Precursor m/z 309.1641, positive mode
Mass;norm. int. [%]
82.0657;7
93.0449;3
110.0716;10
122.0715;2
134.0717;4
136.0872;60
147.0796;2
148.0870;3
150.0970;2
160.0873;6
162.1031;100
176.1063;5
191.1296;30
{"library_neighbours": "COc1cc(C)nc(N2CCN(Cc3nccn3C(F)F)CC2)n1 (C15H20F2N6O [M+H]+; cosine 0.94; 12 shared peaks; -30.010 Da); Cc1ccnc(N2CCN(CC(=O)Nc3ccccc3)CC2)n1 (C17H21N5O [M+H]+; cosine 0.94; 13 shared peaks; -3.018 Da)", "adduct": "[M+H]+", "formula": "C14H18F2N6", "fragments": "191.1296 C10H15N4+, 162.1031 C9H12N3+, 136.0872 C7H10N3+, 110.0716 C5H8N3+, 82.0657 C5H8N+", "smiles": "Cc1ccnc(N2CCN(Cc3nccn3C(F)F)CC2)n1", "instrument": "Bruker timsTOF Pro 2", "collision_energy": "40 eV", "ccs": "172.0"}
